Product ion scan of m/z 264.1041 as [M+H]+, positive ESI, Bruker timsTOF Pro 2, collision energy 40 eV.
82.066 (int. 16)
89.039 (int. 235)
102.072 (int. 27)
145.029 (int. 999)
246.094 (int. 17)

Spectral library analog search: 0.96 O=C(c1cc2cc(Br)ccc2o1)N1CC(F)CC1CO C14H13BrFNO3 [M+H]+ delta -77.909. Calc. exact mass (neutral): 263.0958. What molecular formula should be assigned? C14H14FNO3. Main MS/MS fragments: 89.039 C4H6FO+. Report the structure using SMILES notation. c1c(C(=O)N2CC(F)CC2CO)oc2ccccc12.
